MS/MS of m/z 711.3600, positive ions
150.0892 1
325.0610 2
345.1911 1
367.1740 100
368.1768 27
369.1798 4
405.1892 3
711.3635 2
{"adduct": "[2M+Na]+", "formula": "C18H24N4O3", "groups": "amide; methoxy; benzene ring", "smiles": "COc1ccc(-n2nnc(C(=O)N(C)C(C)C3CCCO3)c2C)cc1", "instrument": "Bruker timsTOF Pro 2", "collision_energy": "stepped 20/40/60 eV", "ccs": "271.5"}
